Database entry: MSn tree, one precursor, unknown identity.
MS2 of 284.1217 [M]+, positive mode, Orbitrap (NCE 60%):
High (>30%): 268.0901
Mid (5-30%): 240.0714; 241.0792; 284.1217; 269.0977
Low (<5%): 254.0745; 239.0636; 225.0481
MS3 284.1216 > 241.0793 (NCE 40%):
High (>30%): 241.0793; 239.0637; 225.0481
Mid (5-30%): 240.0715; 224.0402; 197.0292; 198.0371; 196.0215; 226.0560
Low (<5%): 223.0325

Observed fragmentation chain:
C16H18N3S+ -(C2H5N)-> C14H13N2S+
1. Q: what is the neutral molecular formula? C16H18N3S+
2. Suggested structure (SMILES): CN(C)c1ccc2nc3ccc(=[N+](C)C)cc-3sc2c1
